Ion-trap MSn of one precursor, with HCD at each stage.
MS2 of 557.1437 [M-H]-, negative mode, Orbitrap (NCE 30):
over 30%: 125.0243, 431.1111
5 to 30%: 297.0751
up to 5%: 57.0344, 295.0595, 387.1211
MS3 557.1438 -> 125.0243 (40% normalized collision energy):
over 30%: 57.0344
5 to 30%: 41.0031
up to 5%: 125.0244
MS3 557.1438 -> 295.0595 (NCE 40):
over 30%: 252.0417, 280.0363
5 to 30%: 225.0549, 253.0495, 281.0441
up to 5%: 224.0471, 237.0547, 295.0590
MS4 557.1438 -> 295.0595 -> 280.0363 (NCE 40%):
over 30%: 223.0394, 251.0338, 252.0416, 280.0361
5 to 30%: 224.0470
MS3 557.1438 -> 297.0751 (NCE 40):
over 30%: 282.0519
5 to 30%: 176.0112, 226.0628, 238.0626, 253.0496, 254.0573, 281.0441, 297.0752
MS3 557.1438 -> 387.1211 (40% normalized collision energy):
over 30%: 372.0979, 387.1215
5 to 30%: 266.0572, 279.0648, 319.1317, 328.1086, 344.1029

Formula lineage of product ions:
C31H25O10- -(C25H20O7)-> C6H5O3-
C31H25O10- -(C14H14O5)-> C17H11O5- -(CH3)-> C16H8O5-
C31H25O10- -(C14H12O5)-> C17H13O5-
C31H25O10- -(C7H6O5)-> C24H19O5-
{"formula": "C31H26O10", "smiles": "c1cc(C2Oc3cc(O)cc(O)c3C(=O)C2c2c(O)cc3c(c2O)CC(O)C(c2ccc(O)cc2)O3)ccc1OC"}
